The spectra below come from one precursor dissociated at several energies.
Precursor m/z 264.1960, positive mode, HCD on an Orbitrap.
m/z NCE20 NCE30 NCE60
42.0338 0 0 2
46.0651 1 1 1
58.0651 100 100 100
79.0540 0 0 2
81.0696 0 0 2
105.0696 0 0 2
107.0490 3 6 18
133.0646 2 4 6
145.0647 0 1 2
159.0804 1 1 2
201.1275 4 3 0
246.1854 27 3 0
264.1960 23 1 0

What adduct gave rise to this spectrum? [M+H]+
Fragment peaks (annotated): 246.1854 C16H24NO+, 107.0490 C7H7O+, 58.0651 C3H8N+
Which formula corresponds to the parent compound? C16H25NO2
Which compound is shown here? Desvenlafaxine
What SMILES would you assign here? CN(C)CC(c1ccc(O)cc1)C1(O)CCCCC1
